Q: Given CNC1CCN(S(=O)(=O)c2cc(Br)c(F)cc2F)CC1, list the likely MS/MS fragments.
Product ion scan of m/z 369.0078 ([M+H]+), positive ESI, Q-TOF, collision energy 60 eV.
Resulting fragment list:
190.931(1.00) <C6H2BrF2+>,112.012(0.33) <C6H2F2+>,206.926(0.27),178.931(0.21),218.937(0.17),254.893(0.12) <C6H2BrF2O2S+>,82.066(0.03) <C5H8N+>
Ion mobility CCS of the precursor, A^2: 171.1
